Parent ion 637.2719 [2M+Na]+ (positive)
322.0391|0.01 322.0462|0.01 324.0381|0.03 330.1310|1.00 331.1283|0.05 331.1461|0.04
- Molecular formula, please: C16H21NO5
- Top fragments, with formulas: 330.1310 C16H21NNaO5+
- Which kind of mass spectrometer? Bruker timsTOF Pro 2
- Collision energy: 20 eV
- CCS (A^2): 233.1
